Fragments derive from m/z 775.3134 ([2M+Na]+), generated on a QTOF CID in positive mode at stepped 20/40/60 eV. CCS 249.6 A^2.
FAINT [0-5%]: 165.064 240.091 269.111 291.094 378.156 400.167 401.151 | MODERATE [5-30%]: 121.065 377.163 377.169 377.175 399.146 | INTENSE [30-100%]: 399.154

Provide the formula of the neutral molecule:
C19H24N2O6
Can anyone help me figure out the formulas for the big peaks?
399.154 C19H24N2NaO6+; 121.065 C8H9O+
So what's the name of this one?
2-(4-{1-[(4-methoxyphenyl)methyl]-5-oxopyrrolidine-3-carbonyl}morpholin-2-yl)acetic acid
Compound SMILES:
COc1ccc(CN2CC(C(=O)N3CCOC(CC(=O)O)C3)CC2=O)cc1
